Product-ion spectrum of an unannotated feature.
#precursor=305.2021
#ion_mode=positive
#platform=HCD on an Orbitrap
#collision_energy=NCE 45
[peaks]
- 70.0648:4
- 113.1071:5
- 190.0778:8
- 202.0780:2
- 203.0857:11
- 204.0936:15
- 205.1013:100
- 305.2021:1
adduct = [M+H]+
neutral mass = 304.1939
precursor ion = C21H25N2+
fragments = 205.1013 C16H13+, 204.0936 C16H12+, 203.0857 C16H11+, 190.0778 C15H10+, 113.1071 C6H13N2+, 70.0648 C4H8N+
formula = C21H24N2
rdbe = 11
groups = tertiary amine; benzene ring; piperazine
smiles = CN1CCN(CC2c3ccccc3C=Cc3ccccc32)CC1
